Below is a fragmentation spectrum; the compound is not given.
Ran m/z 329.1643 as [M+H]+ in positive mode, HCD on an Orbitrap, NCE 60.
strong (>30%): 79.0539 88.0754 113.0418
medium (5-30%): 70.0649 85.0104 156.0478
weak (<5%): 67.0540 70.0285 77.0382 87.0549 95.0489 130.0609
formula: C14H24N4O3S
smiles: C1CC(CNC(=O)N2CCNC2=O)(N2CCOCC2)CCS1
